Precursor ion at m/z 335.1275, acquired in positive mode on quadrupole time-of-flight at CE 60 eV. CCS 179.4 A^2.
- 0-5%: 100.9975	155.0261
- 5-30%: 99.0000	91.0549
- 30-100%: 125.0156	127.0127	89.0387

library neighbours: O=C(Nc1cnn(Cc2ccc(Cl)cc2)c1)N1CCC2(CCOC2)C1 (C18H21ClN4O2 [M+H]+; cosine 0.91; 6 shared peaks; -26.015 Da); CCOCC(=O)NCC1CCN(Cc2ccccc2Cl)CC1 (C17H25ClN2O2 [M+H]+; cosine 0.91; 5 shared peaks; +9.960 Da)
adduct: [M+H]+
formula: C16H19ClN4O2
diagnostic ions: 125.0156 = chlorobenzyl; 91.0549 = benzyl/tropylium
rdbe: 9
smiles: COc1cccc(Cl)c1CN1CCN(c2cnn(C)c2)C(=O)C1
name: 4-[(2-chloro-6-methoxyphenyl)methyl]-1-(1-methyl-1H-pyrazol-4-yl)piperazin-2-one
